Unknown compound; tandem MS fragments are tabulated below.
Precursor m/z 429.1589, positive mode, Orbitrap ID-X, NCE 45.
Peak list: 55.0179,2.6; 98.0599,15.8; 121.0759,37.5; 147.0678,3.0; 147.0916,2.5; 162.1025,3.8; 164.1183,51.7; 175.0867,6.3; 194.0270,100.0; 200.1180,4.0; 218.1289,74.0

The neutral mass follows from [M+H]+ as 429.1589 - 1.0073 = 428.1516 Da.
My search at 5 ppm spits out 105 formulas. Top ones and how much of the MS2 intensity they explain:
C13H20N10O7 0.0 ppm, 100%
C21H24N4O4S -0.5 ppm, 100%
C19H18F2N8O2 -1.1 ppm, 100%
C16H25ClN8O2S +1.5 ppm, 100%
C22H17FN8O +1.6 ppm, 100%
Tied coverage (C21H24N4O4S / C13H20N10O7). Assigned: C21H24N4O4S | -0.5 ppm | RDBE 12
Diagnostic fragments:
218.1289 C12H16N3O+, loss of C9H9NO3S
194.0270 C9H8NO2S+, loss of C12H17N3O2
164.1183 C9H14N3+, loss of C12H11NO4S
121.0759 C7H9N2+, loss of C14H16N2O4S
98.0599 C5H8NO+, loss of C16H17N3O3S
Assign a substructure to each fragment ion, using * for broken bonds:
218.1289 *CCC(=O)N1CCN(c2ccccn2)CC1
164.1183 *N1CCN(c2ccccn2)CC1
Best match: 1-METHYL-5-{3-OXO-3-[4-(PYRIDIN-2-YL)PIPERAZIN-1-YL]PROPANESULFONYL}-2,3-DIHYDRO-1H-INDOL-2-ONE (C21H24N4O4S), SMILES CN1C(=O)Cc2cc(S(=O)(=O)CCC(=O)N3CCN(c4ccccn4)CC3)ccc21
